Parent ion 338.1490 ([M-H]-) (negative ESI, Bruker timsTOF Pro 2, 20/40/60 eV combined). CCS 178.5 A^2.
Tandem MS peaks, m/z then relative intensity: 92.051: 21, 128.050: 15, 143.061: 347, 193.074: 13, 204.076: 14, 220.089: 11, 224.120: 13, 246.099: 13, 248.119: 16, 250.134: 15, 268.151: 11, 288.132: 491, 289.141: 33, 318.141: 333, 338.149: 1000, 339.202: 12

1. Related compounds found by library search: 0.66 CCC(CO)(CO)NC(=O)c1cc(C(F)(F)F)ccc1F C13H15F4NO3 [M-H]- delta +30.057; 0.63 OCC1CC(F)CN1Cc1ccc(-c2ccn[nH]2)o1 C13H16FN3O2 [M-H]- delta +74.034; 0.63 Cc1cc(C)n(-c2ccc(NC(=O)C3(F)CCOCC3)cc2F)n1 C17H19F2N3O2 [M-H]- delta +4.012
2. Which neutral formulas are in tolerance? C13H26ClN3O5 (+0.5 ppm), C17H20F3N3O (+1.3 ppm), C15H25F3NO2P (-3.6 ppm), C9H22ClN9O3 (+8.4 ppm); 45 CHNOPSFCl formulas within 10 ppm
3. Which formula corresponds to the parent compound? C17H20F3N3O
4. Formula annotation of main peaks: 318.141 C17H18F2N3O-; 288.132 C16H16F2N3-; 143.061 C9H7N2-
5. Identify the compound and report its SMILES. OCc1cc2ccccc2nc1NCC1CCN(CC(F)(F)F)C1
